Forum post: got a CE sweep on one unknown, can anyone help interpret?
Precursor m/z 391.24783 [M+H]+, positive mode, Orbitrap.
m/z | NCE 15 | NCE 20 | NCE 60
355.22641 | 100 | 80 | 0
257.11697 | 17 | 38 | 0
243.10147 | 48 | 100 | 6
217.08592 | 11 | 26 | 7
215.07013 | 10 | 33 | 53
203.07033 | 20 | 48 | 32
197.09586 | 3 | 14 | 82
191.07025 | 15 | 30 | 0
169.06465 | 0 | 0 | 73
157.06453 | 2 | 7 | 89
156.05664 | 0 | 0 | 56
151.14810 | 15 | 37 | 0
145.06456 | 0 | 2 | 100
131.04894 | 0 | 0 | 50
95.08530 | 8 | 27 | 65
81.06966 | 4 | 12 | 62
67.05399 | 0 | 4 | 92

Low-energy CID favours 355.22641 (C23H31O3+), whereas high-energy CID favours 145.06456 (C10H9O+).
Main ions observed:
355.22641 C23H31O3+; 257.11697 C16H17O3+; 243.10147 C15H15O3+; 217.08592 C13H13O3+; 215.07013 C13H11O3+; 203.07033 C12H11O3+; 197.09586 C14H13O+; 191.07025 C11H11O3+
Neutral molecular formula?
C23H34O5
Give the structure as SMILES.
C(CC)CCC(O)CCC1C(O)CC2Cc3c(cccc3OCC(=O)O)CC21
What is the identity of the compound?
Treprostinil
